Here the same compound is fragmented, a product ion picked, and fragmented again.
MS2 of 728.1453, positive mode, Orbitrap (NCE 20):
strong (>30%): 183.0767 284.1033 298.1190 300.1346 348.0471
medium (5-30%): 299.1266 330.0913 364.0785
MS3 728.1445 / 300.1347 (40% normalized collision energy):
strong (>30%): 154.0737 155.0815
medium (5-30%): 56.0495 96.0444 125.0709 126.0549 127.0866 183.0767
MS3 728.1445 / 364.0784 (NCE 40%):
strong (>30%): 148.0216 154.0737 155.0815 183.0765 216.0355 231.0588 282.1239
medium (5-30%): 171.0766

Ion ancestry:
C31H34N7O6S4+, minus C15H16N4O3S2 gives C16H18N3O3S2+
Adduct: [M+NH4]+
Formula: C31H30N6O6S4
Class: Indoles and derivatives / Pyrroloindoles
Smiles: CN1C(=O)C2(Cc3cn(C45CC67SSC(CO)(C(=O)N6C4Nc4ccccc45)N(C)C7=O)c4ccccc34)SSC1(CO)C(=O)N2C
Name: Chetomin
